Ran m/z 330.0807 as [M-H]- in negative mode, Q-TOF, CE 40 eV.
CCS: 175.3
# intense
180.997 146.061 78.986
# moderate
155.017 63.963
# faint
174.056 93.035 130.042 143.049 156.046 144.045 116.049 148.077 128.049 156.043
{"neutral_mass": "331.0878", "formula": "C17H17NO4S", "fragments": "180.997 C8H5O3S-, 155.017 C7H7O2S-, 146.061 C9H8NO-, 78.986 CH3O2S-, 63.963 O2S-", "smiles": "CS(=O)(=O)c1ccccc1C(=O)NC1c2ccccc2CC1O", "name": "N-(2-hydroxy-2,3-dihydro-1H-inden-1-yl)-2-methanesulfonylbenzamide"}
